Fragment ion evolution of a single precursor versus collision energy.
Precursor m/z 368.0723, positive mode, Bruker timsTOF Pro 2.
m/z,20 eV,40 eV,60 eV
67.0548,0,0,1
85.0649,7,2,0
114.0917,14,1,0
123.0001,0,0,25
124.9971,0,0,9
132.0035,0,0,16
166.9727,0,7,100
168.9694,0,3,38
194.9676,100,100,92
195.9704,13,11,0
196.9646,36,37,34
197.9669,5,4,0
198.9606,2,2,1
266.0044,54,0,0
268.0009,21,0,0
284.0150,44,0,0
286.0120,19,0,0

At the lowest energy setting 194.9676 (C9H4ClOS+) is the base peak; at the highest, 166.9727 (C8H4ClS+) is.
Q: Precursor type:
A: [M+H]+
Q: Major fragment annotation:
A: 284.0150 C12H11ClNO3S+; 266.0044 C12H9ClNO2S+; 194.9676 C9H4ClOS+; 166.9727 C8H4ClS+; 132.0035 C8H4S+; 114.0917 C6H12NO+
Q: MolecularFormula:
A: C17H18ClNO4S
Q: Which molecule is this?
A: 3-[1-(3-chloro-1-benzothiophen-2-yl)-N-(oxan-4-yl)formamido]propanoic acid
Q: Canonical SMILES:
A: O=C(O)CCN(C(=O)c1sc2ccccc2c1Cl)C1CCOCC1
